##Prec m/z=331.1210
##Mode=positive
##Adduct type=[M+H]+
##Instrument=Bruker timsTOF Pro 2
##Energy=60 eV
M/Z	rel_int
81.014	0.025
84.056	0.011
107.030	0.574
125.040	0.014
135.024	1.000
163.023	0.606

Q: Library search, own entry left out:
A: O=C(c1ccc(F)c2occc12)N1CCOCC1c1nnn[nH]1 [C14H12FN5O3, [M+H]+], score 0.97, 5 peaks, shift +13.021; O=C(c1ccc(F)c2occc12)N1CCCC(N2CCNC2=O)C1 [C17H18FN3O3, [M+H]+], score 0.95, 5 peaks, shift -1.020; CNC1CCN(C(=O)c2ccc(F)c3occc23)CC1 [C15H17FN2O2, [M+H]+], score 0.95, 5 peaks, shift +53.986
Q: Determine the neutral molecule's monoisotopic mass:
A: 330.1128
Q: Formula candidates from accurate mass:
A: C16H15FN4O3 (+2.7 ppm), C21H15FN2O (-9.4 ppm), C9H20FN4O6P (+9.9 ppm); 65 CHNOPSFCl formulas within 10 ppm
Q: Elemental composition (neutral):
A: C16H15FN4O3
Q: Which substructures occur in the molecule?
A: amide, benzene ring, morpholine, furan, aryl fluoride
Q: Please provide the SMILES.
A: o1ccc2c(C(=O)N3CCOCC3c3ncnn3C)ccc(F)c12
